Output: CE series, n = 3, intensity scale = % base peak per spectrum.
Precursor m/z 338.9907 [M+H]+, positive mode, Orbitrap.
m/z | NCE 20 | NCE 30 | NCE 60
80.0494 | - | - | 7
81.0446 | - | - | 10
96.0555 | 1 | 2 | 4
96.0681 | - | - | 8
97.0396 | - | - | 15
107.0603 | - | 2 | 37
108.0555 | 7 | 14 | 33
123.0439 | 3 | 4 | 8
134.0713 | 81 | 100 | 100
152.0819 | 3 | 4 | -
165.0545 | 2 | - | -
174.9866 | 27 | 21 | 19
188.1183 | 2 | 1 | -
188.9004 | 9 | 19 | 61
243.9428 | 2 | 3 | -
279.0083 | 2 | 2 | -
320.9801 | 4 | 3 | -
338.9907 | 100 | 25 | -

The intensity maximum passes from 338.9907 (C12H12BrN4OS+) at low energy to 134.0713 (C7H8N3+) at high energy.
Formula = C12H11BrN4OS
Name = 4-bromo-N-[1-(pyrazin-2-yl)azetidin-3-yl]thiophene-2-carboxamide
Smiles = O=C(NC1CN(c2cnccn2)C1)c1cc(Br)cs1
